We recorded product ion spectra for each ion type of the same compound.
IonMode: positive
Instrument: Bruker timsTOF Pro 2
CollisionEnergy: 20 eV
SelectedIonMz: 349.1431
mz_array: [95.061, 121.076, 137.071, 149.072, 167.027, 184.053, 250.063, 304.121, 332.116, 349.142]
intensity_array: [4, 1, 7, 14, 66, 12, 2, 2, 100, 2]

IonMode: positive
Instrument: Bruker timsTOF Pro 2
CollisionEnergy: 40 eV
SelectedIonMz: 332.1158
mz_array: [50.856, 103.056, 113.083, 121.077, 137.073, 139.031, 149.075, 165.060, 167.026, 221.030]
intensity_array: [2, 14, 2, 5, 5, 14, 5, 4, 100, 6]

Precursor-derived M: 348.1358 from 349.1431 as [M+H]+, 348.1351 from 332.1158 as [M+H-NH3]+.
Question: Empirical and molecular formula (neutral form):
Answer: C17H21ClN4O2
Question: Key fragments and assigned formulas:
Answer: from the [M+H]+ precursor, 332.116 C17H19ClN3O2+; 184.053 C9H11ClNO+; 167.027 C9H8ClO+; 137.071 C7H9N2O+; 95.061 C5H7N2+
Question: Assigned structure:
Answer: Cc1cc(Cl)c(C(=O)NCC(Cc2cnn(C)c2)C(N)=O)cc1C
